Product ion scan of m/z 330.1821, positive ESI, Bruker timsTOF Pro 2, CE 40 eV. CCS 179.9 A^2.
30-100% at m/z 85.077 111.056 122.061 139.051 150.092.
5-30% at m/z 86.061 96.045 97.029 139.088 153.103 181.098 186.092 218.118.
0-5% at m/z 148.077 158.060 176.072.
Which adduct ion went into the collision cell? [M+H]+
Mass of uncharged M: 329.1739
Possible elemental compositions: C11H29ClN5O2P (+0.3 ppm), C18H23N3O3 (+2.7 ppm), C18H26ClF2N (+8.0 ppm); 35 CHNOPSFCl formulas within 10 ppm
What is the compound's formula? C18H23N3O3
Which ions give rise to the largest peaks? 186.092 C12H12NO+, 150.092 C9H12NO+, 139.051 C6H7N2O2+, 122.061 C7H8NO+, 111.056 C5H7N2O+, 96.045 C5H6NO+, 86.061 C4H8NO+, 85.077 C4H9N2+
How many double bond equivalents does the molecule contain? 9
Candidate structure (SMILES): CCCc1noc(CCCC(=O)N2CCCc3cccc(O)c32)n1
